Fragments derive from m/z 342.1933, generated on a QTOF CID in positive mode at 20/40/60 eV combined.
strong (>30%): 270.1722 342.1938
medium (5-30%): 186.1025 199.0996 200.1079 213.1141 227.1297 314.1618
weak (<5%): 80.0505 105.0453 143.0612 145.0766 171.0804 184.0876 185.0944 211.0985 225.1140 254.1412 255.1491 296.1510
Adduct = [M+H]+
Neutral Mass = 341.1852
Precursor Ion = C18H24N5O2+
Fragments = 314.1618 C16H20N5O2+, 296.1510 C16H18N5O+, 270.1722 C15H20N5+, 227.1297 C13H15N4+, 213.1141 C12H13N4+, 199.0996 C11H11N4+, 186.1025 C11H12N3+, 105.0453 C6H5N2+
Neutral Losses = C2H4 (ethylene) to 314.1618; C2H6O (ethanol) to 296.1510
Formula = C18H23N5O2
Rdbe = 10
Groups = aniline nitrogen, carbamate, pyridine, piperazine, pyrimidine
Smiles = CCOC(=O)N1CCN(c2nc(-c3ccncc3)nc(C)c2C)CC1
